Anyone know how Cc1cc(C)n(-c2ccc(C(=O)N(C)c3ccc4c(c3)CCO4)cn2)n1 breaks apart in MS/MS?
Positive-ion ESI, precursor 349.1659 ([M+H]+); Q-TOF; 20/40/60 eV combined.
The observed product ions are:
mz = [95.0611, 96.0689, 132.0687, 148.0766, 173.0958, 200.0826, 349.1667]
y = [12, 11, 6, 8, 34, 16, 100]
CCS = 187.4
